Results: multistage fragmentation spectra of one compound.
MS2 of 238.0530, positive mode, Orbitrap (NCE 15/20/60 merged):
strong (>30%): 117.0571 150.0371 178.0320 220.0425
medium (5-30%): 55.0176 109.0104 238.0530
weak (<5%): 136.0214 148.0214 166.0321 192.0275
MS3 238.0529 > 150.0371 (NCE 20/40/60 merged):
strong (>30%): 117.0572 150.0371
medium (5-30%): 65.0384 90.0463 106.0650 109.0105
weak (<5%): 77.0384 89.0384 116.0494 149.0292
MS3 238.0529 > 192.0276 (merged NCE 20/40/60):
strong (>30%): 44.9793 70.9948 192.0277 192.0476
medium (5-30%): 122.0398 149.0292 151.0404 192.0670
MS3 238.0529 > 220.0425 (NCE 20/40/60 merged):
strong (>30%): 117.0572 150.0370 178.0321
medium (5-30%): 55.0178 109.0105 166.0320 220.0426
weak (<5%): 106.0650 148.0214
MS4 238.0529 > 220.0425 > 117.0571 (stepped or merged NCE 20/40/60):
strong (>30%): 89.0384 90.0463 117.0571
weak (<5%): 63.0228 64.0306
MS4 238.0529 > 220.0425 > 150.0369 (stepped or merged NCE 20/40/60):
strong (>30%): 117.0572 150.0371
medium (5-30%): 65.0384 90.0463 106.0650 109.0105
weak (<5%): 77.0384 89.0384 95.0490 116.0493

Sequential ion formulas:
C11H12NO3S+ -(C3H4O3)-> C8H8NS+
C11H12NO3S+ -(H2O)-> C11H10NO2S+ -(C3H3O2S)-> C8H7N+
C11H12NO3S+ -(H2O)-> C11H10NO2S+ -(C3H2O2)-> C8H8NS+
Adduct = [M+H]+
Formula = C11H11NO3S
Smiles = O=C(O)CCN1C(=O)CSc2ccccc21
